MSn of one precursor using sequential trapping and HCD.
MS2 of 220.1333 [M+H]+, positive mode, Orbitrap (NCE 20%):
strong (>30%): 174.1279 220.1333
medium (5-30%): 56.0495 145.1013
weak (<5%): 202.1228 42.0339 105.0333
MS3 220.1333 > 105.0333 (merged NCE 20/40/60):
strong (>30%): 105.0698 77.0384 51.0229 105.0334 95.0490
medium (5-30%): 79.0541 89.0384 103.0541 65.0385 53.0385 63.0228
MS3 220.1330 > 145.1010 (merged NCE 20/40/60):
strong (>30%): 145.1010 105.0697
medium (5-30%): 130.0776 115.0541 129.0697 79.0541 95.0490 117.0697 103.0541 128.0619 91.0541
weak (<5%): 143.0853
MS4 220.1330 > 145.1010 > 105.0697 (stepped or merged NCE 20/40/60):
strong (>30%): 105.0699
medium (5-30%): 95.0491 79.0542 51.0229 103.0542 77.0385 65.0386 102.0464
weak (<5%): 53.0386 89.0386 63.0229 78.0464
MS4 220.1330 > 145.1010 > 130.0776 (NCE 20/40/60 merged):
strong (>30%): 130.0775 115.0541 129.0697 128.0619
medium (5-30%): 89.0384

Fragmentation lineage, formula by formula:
C13H18NO2+ -(C6H13NO)-> C7H5O+
C13H18NO2+ -(C2H5NO2)-> C11H13+ -(C3H4)-> C8H9+
C13H18NO2+ -(C2H5NO2)-> C11H13+ -(CH3)-> C10H10+
Q: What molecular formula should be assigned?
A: C13H17NO2
Q: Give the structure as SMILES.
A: Cc1ccc(C2(C(=O)O)CCNCC2)cc1
